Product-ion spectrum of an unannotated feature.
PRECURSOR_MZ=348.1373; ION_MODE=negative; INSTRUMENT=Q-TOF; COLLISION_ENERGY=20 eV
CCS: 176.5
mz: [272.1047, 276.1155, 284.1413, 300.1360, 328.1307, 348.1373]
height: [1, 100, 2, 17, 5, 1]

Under [M-H]-, neutral M equals 348.1373 + 1.0073 = 349.1446 Da.
Mass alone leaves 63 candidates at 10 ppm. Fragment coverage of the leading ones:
C20H19F4N -2.3 ppm, 100%
C17H20FN3O4 +2.3 ppm, 100%
C15H25F2N3S2 -3.5 ppm, 100%
C15H17F2N7O -4.8 ppm, 100%
C17H20F5NO -5.5 ppm, 100%
Candidates C17H20FN3O4 and C20H19F4N explain the spectrum equally; C17H20FN3O4 is correct (+2.3 ppm, RDBE 9).
Product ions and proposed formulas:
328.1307 C17H18N3O4-, loss of hydrogen fluoride (FH)
276.1155 C14H15FN3O2-, loss of C3H4O2
Suggested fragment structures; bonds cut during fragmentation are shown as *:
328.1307 *c1cc(NC(=O)c2c(C)nn(CC)c2C)ccc1OC(C)C(=O)O
276.1155 *Oc1ccc(NC(=O)c2c(C)nn(CC)c2C)cc1F
All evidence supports C17H20FN3O4 with the connectivity O(c1ccc(NC(=O)c2c(C)nn(CC)c2C)cc1F)C(C)C(=O)O.
